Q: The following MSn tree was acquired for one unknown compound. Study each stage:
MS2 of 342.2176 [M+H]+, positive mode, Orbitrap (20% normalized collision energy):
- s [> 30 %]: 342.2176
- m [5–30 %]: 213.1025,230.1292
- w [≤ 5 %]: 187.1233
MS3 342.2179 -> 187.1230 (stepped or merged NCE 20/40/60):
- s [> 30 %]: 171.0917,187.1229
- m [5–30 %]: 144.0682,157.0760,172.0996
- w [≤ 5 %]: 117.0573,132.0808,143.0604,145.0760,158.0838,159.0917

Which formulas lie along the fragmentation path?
C20H28N3O2+ -(C8H13NO2)-> C12H15N2+
Question: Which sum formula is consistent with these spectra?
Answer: C20H27N3O2
Question: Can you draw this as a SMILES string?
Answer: CCc1nc2ccc(C(=O)NC3CCC(CO)CC3)cc2nc1CC
